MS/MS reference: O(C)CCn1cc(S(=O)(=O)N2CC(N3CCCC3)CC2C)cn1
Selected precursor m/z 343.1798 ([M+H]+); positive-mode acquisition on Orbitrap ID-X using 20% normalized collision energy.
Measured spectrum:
111.092 9 <C6H11N2+>
112.100 14 <C6H12N2+>
272.107 2 <C11H18N3O3S+>
301.134 23 <C12H21N4O3S+>
343.180 100 <C15H27N4O3S+>
